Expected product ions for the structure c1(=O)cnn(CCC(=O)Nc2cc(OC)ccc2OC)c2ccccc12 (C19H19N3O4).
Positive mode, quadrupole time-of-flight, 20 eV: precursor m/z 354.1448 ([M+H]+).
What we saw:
(147.056 80) (C8H7N2O+); (154.086 22) (C8H12NO2+); (159.056 304) (C9H7N2O+); (201.066 999) (C11H9N2O2+); (208.097 338) (C11H14NO3+); (354.145 552) (C19H20N3O4+)
